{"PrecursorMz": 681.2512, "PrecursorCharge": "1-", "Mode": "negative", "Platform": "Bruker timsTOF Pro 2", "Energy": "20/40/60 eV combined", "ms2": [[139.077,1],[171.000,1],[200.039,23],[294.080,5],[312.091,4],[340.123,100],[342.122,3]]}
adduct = [2M-H]-
formula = C16H23NO5S
fragments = 340.123 C16H22NO5S-; 294.080 C14H16NO4S-; 200.039 C8H10NO3S-
smiles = CCOc1cccc(S(=O)(=O)NCC2CCC(C(=O)O)CC2)c1
